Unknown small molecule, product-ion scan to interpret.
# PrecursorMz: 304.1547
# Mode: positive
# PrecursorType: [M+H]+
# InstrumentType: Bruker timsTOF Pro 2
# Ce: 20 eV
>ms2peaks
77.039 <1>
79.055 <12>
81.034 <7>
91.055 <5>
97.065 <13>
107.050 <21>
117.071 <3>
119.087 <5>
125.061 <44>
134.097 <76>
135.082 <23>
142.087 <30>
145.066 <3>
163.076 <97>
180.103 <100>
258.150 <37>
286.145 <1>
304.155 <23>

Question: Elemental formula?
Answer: C17H21NO4
Question: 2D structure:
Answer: CCC(NC(=O)C1CC2CCC1O2)(C(=O)O)c1ccccc1
